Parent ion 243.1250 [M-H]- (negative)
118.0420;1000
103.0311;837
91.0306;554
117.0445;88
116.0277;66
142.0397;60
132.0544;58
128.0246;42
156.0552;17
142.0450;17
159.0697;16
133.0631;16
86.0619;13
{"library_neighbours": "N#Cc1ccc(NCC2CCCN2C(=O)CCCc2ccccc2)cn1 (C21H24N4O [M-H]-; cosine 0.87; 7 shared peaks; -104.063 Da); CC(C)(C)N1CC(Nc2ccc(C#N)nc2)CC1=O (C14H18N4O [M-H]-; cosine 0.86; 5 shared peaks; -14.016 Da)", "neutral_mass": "244.1324", "candidate_formulas": "C13H16N4O (-0.6 ppm), C8H16F4N4 (+4.8 ppm), C10H17FN4O2 (-5.2 ppm), C12H21ClN2O (-8.0 ppm), C7H18F2N4O3 (-9.9 ppm); 9 CHNOPSFCl formulas within 10 ppm", "formula": "C13H16N4O", "precursor_ion": "C13H15N4O-", "smiles": "CCC(=O)N1CCC(Nc2ccc(C#N)nc2)C1", "instrument": "Bruker timsTOF Pro 2", "collision_energy": "60 eV", "ccs": "160.7"}
